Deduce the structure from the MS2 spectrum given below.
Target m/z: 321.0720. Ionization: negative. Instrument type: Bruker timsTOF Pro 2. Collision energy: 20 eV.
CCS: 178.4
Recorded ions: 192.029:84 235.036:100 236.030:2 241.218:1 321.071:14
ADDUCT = [M-H]-
FORMULA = C15H15FN2O3S
SMILES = COC(=O)CCNC(=O)c1cnc(Cc2ccc(F)cc2)s1
